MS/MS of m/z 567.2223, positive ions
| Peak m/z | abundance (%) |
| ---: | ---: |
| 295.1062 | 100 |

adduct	[2M+Na]+
neutral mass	272.1161
formula	C15H16N2O3
fragments	295.1062 C15H16N2NaO3+
instrument	Bruker timsTOF Pro 2
collision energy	20 eV
ccs	226.7
